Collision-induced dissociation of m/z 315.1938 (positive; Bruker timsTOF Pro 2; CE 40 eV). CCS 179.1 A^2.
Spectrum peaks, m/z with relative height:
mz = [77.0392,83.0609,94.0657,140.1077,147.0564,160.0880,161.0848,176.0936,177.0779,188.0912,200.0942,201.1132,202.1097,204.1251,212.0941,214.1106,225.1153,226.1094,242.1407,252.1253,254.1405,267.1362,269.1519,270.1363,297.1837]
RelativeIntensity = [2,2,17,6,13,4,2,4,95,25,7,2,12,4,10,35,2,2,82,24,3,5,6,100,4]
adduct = [M+H]+
formula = C16H22N6O
smiles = C1(C(=O)NCC)CCCN(c2ccc(-n3ccc(C)n3)nn2)C1
